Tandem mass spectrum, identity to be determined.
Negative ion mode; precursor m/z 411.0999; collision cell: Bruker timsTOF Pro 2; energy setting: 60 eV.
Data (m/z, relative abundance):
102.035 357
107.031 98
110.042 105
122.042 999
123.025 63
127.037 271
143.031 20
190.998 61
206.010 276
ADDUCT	[M-H]-
FORMULA	C19H19F3N2O3S
SMILES	O=C(Nc1ccc(F)cc1)C1CCN(S(=O)(=O)c2ccc(C(F)F)cc2)CC1
